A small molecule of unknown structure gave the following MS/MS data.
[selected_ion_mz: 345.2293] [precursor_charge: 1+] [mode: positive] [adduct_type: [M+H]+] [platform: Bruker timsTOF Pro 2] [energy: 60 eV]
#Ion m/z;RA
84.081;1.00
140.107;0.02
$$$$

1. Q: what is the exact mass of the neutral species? 344.2212
2. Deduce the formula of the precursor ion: C19H29N4O2+
3. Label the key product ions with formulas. 84.081 C5H10N+
4. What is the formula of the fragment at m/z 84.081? C5H10N+
5. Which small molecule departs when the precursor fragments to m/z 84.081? C14H19N3O2
6. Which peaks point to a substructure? 84.081 = tetrahydropyridinium (piperidine type)
7. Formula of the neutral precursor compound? C19H28N4O2
8. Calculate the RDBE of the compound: 8
9. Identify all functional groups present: amide, pyridine, piperidine
10. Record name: 1-{2-[4-(pyridin-2-yl)-1,4-diazepane-1-carbonyl]piperidin-1-yl}propan-1-one
11. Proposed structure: CCC(=O)N1CCCCC1C(=O)N1CCCN(c2ccccn2)CC1
